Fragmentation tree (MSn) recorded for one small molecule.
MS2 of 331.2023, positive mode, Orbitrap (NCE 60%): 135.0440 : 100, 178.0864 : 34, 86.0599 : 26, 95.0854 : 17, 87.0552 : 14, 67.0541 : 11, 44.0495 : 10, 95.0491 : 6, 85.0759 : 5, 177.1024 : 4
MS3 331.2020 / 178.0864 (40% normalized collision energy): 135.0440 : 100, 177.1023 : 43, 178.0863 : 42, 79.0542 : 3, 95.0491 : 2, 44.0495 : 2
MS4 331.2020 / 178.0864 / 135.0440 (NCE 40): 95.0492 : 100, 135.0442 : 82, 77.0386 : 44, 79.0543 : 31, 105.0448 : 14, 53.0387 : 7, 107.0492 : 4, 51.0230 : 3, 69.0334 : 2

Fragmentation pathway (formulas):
C19H27N2O3+, minus C9H15NO gives C10H12NO2+, minus C2H5N gives C8H7O2+
Adduct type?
[M+H]+
What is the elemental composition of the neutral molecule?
C19H26N2O3
Suggested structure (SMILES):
CC(=O)N1CCN(C(=O)c2occ3c2CCC3)CC12CCCCC2
